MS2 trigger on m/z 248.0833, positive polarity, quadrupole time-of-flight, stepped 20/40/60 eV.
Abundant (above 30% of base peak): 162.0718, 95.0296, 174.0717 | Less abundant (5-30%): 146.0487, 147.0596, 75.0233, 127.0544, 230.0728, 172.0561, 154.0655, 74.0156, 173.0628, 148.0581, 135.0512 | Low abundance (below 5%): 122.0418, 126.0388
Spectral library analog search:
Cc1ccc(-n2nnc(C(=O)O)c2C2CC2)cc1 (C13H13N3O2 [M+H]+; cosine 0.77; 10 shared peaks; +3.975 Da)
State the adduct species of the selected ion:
[M+H]+
Determine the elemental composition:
C12H10FN3O2
Precursor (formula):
C12H11FN3O2+
Fragmentation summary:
230.0728 C12H9FN3O+; 95.0296 C6H4F+; 75.0233 C6H3+
Double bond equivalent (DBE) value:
9
Any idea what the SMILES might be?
O=C(O)c1nnn(-c2cccc(F)c2)c1C1CC1
